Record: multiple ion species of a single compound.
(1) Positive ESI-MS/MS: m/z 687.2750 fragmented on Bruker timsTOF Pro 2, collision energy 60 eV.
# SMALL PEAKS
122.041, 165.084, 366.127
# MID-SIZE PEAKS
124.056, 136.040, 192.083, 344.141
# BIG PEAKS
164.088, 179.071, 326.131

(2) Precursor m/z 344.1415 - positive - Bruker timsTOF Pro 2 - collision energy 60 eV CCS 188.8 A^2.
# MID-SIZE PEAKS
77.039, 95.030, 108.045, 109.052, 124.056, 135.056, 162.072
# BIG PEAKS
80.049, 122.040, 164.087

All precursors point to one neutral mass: 343.1339 from 687.2750 as [2M+H]+; 343.1342 from 344.1415 as [M+H]+.
Q: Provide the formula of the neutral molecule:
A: C18H18FN3O3
Q: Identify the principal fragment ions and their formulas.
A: from the [M+H]+ precursor, 164.087 C10H11FN+; 122.040 C7H5FN+; 109.052 C6H7NO+; 95.030 C6H4F+; 80.049 C5H6N+
Q: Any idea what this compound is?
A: N-[1-(2-fluorophenyl)-2-oxopiperidin-3-yl]-1-methyl-2-oxo-1,2-dihydropyridine-4-carboxamide
Q: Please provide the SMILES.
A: Cn1ccc(C(=O)NC2CCCN(c3ccccc3F)C2=O)cc1=O
